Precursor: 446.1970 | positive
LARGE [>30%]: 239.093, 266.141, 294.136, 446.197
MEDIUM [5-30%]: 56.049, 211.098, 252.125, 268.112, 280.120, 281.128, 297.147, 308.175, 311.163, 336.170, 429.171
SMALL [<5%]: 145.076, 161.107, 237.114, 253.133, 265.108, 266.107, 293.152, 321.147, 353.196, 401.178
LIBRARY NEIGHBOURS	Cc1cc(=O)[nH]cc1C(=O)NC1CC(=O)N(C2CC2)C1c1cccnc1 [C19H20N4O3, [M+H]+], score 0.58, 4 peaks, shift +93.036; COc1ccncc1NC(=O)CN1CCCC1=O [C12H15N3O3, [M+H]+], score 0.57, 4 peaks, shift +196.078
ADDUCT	[M+H]+
FORMULA	C20H27N7O3S
NAME	Cerdulatinib
SMILES	CCS(=O)(=O)N1CCN(c2ccc(Nc3ncc(C(N)=O)c(NC4CC4)n3)cc2)CC1
INSTRUMENT	Orbitrap ID-X
COLLISION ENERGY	NCE 20/45/60 merged
